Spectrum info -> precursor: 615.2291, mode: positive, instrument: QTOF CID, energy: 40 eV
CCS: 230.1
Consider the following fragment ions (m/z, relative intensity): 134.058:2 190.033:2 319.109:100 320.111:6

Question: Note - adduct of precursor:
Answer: [2M+Na]+
Question: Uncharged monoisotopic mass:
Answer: 296.1195
Question: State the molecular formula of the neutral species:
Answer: C14H20N2O3S
Question: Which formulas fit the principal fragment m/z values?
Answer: 319.109 C14H20N2NaO3S+
Question: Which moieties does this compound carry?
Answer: carboxylic acid; amide; piperidine; thiazole
Question: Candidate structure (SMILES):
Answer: Cc1nc(CCCC(=O)N2CCC(C(=O)O)CC2)cs1
